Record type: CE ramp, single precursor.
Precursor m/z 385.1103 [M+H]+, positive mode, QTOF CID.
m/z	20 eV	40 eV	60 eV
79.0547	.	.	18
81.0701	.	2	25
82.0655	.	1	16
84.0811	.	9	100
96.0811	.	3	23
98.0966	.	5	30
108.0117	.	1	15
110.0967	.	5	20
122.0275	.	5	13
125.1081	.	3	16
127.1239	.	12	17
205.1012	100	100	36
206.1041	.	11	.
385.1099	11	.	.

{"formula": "C16H21ClN4O3S", "smiles": "CS(=O)(=O)NCC1CCCCN1Cc1nc(-c2cccc(Cl)c2)no1"}
